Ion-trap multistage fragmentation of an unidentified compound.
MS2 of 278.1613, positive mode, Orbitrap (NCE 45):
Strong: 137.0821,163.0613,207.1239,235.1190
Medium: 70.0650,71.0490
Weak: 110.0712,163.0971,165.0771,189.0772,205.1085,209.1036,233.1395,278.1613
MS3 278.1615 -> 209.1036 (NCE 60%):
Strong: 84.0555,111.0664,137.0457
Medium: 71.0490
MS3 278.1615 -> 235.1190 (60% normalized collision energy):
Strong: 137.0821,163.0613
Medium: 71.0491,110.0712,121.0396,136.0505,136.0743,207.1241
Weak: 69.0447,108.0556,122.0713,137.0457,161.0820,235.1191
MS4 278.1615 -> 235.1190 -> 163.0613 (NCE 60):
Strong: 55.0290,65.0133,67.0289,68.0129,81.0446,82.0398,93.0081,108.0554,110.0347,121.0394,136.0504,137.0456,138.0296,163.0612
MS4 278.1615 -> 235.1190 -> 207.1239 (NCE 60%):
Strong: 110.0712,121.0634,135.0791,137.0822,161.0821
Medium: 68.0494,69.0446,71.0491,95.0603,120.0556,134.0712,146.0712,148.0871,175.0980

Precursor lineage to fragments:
C13H20N5O2+ -(C4H7N)-> C9H13N4O2+
C13H20N5O2+ -(C2H5N)-> C11H15N4O2+ -(C4H8O)-> C7H7N4O+
C13H20N5O2+ -(C2H5N)-> C11H15N4O2+ -(CO)-> C10H15N4O+
Question: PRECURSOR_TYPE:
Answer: [M+H]+
Question: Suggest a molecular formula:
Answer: C13H19N5O2
Question: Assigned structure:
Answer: O=C(Nc1cnc(N2CCNCC2)nc1)C1CCCO1
